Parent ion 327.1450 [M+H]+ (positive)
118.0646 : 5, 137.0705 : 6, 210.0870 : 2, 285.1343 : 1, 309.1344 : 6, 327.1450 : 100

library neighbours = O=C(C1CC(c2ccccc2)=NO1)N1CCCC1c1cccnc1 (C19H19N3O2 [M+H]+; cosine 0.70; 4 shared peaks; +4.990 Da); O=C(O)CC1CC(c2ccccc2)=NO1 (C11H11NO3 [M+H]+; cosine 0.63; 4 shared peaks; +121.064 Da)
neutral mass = 326.1379
formula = C17H18N4O3
precursor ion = C17H19N4O3+
fragments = 309.1344 C17H17N4O2+; 118.0646 C8H8N+
neutral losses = H2O (water) to 309.1344
smiles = CC(=O)c1ccc(NC(=O)c2cc(N3CCOCC3)ncn2)cc1
instrument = Orbitrap ID-X
collision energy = NCE 20
